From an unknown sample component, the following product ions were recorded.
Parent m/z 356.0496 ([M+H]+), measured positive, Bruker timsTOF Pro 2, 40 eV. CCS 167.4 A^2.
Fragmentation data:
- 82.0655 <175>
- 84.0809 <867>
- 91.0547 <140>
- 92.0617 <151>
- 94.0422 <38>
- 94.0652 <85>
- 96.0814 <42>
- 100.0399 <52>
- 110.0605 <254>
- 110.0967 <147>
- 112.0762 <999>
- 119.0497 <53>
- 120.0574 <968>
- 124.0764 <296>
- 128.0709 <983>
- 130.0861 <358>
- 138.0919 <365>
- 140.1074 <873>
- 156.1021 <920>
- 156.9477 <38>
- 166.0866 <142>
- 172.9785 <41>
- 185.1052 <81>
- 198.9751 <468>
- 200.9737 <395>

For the [M+H]+ case the neutral comes to 356.0496 - 1.0073 = 355.0423 Da.
Elemental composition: C15H18BrNO4, +1.1 ppm, RDBE 7.
Observed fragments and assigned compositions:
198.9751 C8H8BrO+, loss of C7H11NO3
156.1021 C8H14NO2+, loss of C7H5BrO2
140.1074 C8H14NO+, loss of C7H5BrO3
128.0709 C6H10NO2+, loss of C9H9BrO2
120.0574 C8H8O+, loss of C7H11BrNO3
112.0762 C6H10NO+, loss of C9H9BrO3
84.0809 C5H10N+, loss of C10H9BrO4; tetrahydropyridinium (piperidine type)
Fragment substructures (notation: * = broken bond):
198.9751 *C(C)Oc1ccccc1Br
156.1021 *OC(C)C(=O)N1CCCC(*)C1
140.1074 *C1CCCN(C(=O)C(*)C)C1
128.0709 *N1CCCC(C(=O)O)C1
This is 1-[2-(2-bromophenoxy)propanoyl]piperidine-3-carboxylic acid (C15H18BrNO4): CC(Oc1ccccc1Br)C(=O)N1CCCC(C(=O)O)C1
